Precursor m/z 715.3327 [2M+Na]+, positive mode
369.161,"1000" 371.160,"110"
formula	C19H26N2O2S
instrument	Bruker timsTOF Pro 2
collision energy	40 eV
ccs	257.2
